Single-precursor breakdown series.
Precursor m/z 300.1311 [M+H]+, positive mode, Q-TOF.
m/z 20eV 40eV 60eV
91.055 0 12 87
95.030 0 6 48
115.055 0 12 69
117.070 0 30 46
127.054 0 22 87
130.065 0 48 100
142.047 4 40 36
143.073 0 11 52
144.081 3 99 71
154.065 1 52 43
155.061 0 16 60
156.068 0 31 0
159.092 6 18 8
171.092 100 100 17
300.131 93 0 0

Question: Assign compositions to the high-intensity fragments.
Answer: 171.092 C11H11N2+, 159.092 C10H11N2+, 156.068 C10H8N2+, 155.061 C10H7N2+, 154.065 C11H8N+, 142.047 C7H6F2N+, 95.030 C6H4F+, 91.055 C7H7+
Question: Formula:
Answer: C17H15F2N3
Question: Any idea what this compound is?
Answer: 2,4-difluoro-N-{[5-(3-methylphenyl)-1H-pyrazol-4-yl]methyl}aniline
Question: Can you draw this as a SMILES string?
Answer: Cc1cccc(-c2[nH]ncc2CNc2ccc(F)cc2F)c1
